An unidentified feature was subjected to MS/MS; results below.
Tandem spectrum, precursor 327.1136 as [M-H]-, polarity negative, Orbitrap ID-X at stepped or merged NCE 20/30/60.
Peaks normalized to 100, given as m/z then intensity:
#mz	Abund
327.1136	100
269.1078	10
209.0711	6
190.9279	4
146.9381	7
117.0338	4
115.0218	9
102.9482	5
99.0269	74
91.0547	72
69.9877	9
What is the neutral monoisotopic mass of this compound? 328.1212
Determine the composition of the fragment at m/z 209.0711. C13H9N2O-
Molecular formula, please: C21H16N2O2
Functional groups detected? amide, benzene ring
Elucidated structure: O=C(Cc1ccccc1)Nc1cccc(-c2nc3ccccc3o2)c1
Compound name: N-[3-(1,3-benzoxazol-2-yl)phenyl]-2-phenylacetamide
